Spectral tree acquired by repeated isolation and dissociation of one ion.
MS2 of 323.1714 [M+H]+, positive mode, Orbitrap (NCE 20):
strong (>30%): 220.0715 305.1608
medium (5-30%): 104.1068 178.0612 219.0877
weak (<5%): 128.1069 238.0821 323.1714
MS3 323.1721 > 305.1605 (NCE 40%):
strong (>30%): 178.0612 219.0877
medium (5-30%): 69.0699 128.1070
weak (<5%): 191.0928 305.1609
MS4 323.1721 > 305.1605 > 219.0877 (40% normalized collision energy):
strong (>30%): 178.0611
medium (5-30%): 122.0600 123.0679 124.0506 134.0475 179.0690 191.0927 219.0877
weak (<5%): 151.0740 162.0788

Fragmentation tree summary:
C15H23N4O4+ -(H2O)-> C15H21N4O3+ -(C5H10O)-> C10H11N4O2+
- What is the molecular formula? C15H22N4O4
- Which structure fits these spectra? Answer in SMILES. Cc1[nH]c2cc(=O)[nH]n2c(=O)c1CCC(=O)NC(CO)C(C)C
